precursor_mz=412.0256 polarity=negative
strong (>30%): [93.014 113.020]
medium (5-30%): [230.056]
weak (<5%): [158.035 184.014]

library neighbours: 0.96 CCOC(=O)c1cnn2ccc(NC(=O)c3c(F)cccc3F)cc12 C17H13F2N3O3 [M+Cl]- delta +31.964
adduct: [M+Cl]-
neutral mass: 377.0556
formula: C18H16FNO3S2
rdbe: 11
groups: amide; alcohol; benzene ring; thiophene; aryl fluoride
smiles: O=C(COc1ccccc1F)NCC(O)c1ccc(-c2cccs2)s1
instrument: Orbitrap ID-X
collision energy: 60% (normalized)
